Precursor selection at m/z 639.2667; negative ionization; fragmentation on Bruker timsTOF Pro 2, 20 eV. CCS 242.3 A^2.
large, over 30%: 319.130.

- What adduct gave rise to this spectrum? [2M-H]-
- Identify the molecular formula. C16H20N2O5
- Note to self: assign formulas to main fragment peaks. 319.130 C16H19N2O5-
